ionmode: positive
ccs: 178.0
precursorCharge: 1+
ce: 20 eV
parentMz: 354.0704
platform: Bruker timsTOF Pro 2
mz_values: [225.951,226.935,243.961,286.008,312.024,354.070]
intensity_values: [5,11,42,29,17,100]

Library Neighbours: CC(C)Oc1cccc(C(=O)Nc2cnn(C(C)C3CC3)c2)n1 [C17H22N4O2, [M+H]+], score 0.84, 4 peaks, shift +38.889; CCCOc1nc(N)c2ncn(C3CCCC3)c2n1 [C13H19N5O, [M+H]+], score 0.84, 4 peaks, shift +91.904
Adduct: [M+H]+
Neutral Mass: 353.0627
Formula: C16H20BrNO3
Neutral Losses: C3H6 (propene) to 312.024
Rdbe: 7
Smiles: CC(C)N(CC1CCC1)C(=O)c1cc(Br)cc(C(=O)O)c1
